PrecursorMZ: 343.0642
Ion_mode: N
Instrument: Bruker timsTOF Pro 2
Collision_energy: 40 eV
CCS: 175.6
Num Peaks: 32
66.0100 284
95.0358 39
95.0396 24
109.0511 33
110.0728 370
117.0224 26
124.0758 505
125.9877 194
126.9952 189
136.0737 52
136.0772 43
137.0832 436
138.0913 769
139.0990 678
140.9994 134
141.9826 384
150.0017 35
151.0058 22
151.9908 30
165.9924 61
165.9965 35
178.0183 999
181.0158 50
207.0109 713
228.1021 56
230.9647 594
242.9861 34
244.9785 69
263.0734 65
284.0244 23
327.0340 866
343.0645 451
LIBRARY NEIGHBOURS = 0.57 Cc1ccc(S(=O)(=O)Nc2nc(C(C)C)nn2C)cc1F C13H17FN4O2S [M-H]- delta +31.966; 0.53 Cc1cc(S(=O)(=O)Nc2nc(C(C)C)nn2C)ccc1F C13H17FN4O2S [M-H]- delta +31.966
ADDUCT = [M-H]-
FORMULA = C13H17ClN4O3S
FRAGMENTS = 327.0340 C12H12ClN4O3S-; 165.9965 C7H4NO2S-; 139.0990 C6H11N4-; 137.0832 C6H9N4-; 126.9952 C6H4ClO-; 110.0728 C5H8N3-; 95.0358 C3H3N4-
GROUPS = methoxy; sulfonamide; benzene ring; aryl chloride
SMILES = COc1cc(Cl)ccc1S(=O)(=O)Nc1nc(C(C)C)nn1C
